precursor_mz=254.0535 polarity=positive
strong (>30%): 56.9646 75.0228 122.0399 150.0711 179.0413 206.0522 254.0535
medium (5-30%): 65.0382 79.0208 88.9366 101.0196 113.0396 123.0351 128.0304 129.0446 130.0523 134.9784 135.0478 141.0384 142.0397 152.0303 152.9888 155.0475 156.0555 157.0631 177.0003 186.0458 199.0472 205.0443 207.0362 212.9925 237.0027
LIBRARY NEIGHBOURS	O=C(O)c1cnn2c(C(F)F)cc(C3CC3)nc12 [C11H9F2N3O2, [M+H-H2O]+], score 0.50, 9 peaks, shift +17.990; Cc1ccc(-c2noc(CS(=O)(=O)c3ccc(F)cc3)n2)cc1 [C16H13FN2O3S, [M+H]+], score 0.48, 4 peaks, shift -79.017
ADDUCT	[M+H-H2O]+
FORMULA	C11H8F3N3O2
SMILES	O=C(O)c1cnn2c(C(F)(F)F)cc(C3CC3)nc12
INSTRUMENT	Orbitrap ID-X, MSn scans merged into one pseudo-MS2
COLLISION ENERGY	merged NCE 20/40/45/60
